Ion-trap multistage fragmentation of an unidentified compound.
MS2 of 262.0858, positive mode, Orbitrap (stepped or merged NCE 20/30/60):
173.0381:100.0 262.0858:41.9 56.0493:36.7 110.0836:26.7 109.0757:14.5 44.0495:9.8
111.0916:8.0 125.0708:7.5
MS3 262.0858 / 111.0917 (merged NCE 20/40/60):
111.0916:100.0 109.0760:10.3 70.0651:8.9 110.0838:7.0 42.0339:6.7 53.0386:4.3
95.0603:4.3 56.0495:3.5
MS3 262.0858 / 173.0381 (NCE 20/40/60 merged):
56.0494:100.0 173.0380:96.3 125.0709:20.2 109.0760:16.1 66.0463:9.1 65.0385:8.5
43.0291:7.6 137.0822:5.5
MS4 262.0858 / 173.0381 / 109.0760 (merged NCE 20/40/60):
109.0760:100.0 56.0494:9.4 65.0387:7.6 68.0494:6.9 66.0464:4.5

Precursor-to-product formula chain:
C9H16N3O4S+, minus C3H5NO4S gives C6H11N2+
C9H16N3O4S+, minus C3H7NO2 gives C6H9N2O2S+, minus O2S gives C6H9N2+
1. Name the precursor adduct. [M+H]+
2. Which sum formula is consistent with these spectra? C9H15N3O4S
3. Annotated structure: O=S(=O)(c1c(C)nn(C)c1C)N(C)CC(=O)O
